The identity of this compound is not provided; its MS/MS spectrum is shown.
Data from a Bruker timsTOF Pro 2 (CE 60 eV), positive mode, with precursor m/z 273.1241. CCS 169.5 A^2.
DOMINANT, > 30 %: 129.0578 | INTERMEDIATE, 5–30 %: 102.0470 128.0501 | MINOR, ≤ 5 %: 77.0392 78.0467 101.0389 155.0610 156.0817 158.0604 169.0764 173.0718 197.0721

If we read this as [M+H]+, the neutral should be 273.1241 - 1.0073 = 272.1168 Da.
Mass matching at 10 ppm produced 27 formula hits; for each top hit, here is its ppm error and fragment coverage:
C15H16N2O3 +2.7 ppm, 100%
C13H13FN6 -6.4 ppm, 94%
C8H13FN8O2 +8.4 ppm, 100%
Coverage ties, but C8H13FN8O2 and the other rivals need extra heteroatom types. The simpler C15H16N2O3 is right (+2.7 ppm; RDBE 9).
Taking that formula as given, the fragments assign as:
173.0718 C10H9N2O+, loss of C5H8O2
155.0610 C10H7N2+, loss of C5H10O3
129.0578 C9H7N+, loss of C6H10NO3
128.0501 C9H6N+, loss of C6H11NO3
The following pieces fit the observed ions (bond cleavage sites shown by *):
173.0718 *NC(=O)c1ccc2ncccc2c1
129.0578 *c1ccc2ncccc2c1
128.0501 *c1ccc2ncccc2c1
Note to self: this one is C(C)(C)C(NC(=O)c1ccc2ncccc2c1)C(=O)O, C15H16N2O3.
